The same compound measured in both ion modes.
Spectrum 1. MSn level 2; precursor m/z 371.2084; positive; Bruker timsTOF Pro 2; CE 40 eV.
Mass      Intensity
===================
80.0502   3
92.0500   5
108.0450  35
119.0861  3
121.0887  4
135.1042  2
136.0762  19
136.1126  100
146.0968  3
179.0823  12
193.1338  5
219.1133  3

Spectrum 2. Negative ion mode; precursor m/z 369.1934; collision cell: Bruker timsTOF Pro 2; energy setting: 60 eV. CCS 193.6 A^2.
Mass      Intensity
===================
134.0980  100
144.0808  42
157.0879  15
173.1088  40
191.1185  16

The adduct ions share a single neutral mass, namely 370.2011 from 371.2084 as [M+H]+, 370.2007 from 369.1934 as [M-H]-.
{"formula": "C20H26N4O3", "fragments": "from the [M+H]+ precursor, 193.1338 C11H17N2O+, 179.0823 C9H11N2O2+, 136.1126 C9H14N+, 136.0762 C8H10NO+, 108.0450 C6H6NO+", "smiles": "CCOc1ncccc1CNC(=O)NCC(=O)Nc1c(C)cc(C)cc1C"}
